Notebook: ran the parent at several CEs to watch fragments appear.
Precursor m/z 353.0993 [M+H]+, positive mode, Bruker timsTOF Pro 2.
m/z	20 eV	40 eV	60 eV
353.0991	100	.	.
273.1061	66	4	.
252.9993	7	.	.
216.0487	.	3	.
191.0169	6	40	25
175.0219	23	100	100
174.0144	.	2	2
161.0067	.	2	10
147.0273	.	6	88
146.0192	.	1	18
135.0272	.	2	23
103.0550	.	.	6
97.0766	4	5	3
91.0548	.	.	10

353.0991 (C16H21N2O3S2+) rules the low-energy spectrum, and 175.0219 (C10H7OS+) rules the high-energy one.
fragments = 273.1061 C15H17N2OS+; 175.0219 C10H7OS+; 161.0067 C9H5OS+; 147.0273 C9H7S+; 146.0192 C9H6S+; 135.0272 C8H7S+
formula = C16H20N2O3S2
smiles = CC1CNCCN1C(=O)c1sc2ccccc2c1CS(C)(=O)=O
